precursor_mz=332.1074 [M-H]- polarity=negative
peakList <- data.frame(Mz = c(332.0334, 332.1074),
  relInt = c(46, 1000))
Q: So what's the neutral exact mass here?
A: 333.1147
Q: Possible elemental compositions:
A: C16H19N3O3S (-0.1 ppm), C11H26Cl2N3O2P (+2.1 ppm), C9H19N9OS2 (-2.2 ppm), C9H25ClN5O2PS (-2.5 ppm), C9H16FN9O2S (+4.5 ppm); 33 CHNOPSFCl formulas within 5 ppm
Q: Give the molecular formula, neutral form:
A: C16H19N3O3S
Q: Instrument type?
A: Orbitrap ID-X
Q: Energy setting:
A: 20% (normalized)
